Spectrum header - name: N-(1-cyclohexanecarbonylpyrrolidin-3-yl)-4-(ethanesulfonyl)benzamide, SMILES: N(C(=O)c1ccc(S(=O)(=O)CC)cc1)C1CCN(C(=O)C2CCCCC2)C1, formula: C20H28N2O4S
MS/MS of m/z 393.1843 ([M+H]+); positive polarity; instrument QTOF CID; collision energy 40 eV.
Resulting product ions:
# Strong, above 30% of base peak
83.086,197.028,283.112
# Medium, 5-30%
70.066,121.029,266.085
# Weak, below 5%
237.070,254.084
CCS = 206.0
